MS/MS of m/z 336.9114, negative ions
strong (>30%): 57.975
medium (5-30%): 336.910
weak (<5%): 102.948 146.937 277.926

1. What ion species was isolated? [M-H]-
2. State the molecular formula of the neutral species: C12H7BrN2OS2
3. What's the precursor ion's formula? C12H6BrN2OS2-
4. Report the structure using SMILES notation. O=c1[nH]c(=S)[nH]c2scc(-c3ccc(Br)cc3)c12
5. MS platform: Orbitrap ID-X
6. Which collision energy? 30% (normalized)
